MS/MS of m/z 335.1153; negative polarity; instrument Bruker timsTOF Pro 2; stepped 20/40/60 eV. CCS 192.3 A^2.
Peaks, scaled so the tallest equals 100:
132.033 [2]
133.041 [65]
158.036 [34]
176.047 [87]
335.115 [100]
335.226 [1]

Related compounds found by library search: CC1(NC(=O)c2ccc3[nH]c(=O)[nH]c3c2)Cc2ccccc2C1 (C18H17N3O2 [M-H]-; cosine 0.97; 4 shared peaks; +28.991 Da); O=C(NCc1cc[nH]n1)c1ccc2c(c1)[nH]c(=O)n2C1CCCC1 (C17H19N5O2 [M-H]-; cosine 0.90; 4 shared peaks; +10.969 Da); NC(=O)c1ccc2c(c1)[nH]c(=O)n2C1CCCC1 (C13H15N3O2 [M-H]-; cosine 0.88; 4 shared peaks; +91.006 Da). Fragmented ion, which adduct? [M-H]-. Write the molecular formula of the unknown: C18H16N4O3. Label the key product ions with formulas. 176.047 C8H6N3O2-, 158.036 C8H4N3O-, 133.041 C7H5N2O-. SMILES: O=C(NC1CC(=O)N(c2ccccc2)C1)c1ccc2[nH]c(=O)[nH]c2c1.
